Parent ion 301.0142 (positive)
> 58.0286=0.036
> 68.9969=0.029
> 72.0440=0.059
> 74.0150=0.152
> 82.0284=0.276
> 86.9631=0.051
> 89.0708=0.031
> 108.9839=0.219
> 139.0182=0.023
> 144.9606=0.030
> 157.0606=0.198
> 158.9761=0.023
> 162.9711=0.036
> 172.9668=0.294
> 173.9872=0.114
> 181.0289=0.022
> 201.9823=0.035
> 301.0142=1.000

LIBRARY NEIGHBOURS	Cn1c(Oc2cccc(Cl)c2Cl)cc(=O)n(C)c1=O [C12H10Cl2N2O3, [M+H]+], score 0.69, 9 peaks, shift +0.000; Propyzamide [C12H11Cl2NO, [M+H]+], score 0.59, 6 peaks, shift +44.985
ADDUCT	[M+H]+
CANDIDATE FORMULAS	C12H10Cl2N2O3 (+0.3 ppm), C11H4N6O3S (+1.2 ppm), C11H2ClFN8 (-1.9 ppm), C9H6F2N6S2 (+1.9 ppm); 39 CHNOPSFCl formulas within 5 ppm
FORMULA	C12H10Cl2N2O3
FRAGMENTS	162.9711 C6H5Cl2O+, 157.0606 C6H9N2O3+, 144.9606 C6H3Cl2+, 108.9839 C6H2Cl+, 74.0150 C6H2+
SMILES	Cn1c(Oc2ccc(Cl)c(Cl)c2)cc(=O)n(C)c1=O
NAME	6-(3,4-dichlorophenoxy)-1,3-dimethyl-2,4(1H,3H)-pyrimidinedione
INSTRUMENT	Orbitrap ID-X, MSn scans merged into one pseudo-MS2
COLLISION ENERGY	NCE 20/40/60 merged
